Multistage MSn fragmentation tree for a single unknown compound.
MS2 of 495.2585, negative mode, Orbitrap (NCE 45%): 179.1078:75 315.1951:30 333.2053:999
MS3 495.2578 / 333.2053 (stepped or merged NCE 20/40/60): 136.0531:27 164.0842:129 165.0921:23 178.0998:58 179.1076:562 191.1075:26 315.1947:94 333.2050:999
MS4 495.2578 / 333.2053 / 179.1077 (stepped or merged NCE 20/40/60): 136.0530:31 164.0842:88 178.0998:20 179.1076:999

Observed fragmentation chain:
C26H39O9-, minus C6H10O5 gives C20H29O4-, minus C9H14O2 gives C11H15O2-
ADDUCT: [M-H]-
FORMULA: C26H40O9
SMILES: CC(C)c1cc2c(c(O)c1OC1OC(CO)C(O)C(O)C1O)CC1(O)CCC(O)C(C)(C)C1CC2
